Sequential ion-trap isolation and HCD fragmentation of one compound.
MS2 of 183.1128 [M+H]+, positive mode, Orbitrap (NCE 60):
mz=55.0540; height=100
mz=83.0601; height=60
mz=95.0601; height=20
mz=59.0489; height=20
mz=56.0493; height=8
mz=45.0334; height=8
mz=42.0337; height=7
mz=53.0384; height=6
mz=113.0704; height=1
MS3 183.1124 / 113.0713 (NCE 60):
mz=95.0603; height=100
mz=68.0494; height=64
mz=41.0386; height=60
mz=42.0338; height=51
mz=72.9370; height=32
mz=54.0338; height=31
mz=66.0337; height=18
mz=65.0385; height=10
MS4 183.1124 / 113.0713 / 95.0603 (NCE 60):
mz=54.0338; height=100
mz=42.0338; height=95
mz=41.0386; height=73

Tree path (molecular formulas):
C9H15N2O2+, minus C4H6O gives C5H9N2O+, minus H2O gives C5H7N2+
{"formula": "C9H14N2O2", "smiles": "O=C(O)C(C(C)C)n1cc(C)cn1"}
